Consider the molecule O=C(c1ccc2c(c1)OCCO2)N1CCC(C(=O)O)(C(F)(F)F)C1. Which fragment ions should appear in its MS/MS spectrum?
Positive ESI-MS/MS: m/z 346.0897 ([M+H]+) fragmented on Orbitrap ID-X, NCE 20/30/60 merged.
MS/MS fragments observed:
strong (>30%): 163.039 [C9H7O3+]
medium (5-30%): 346.089 [C15H15F3NO5+] 107.012 [C6H3O2+] 153.054 146.041 [C6H6F2NO+] 228.048
weak (<5%): 118.046 [C5H6F2N+] 79.054 [C6H7+] 138.052 [C5H7F3N+] 98.040
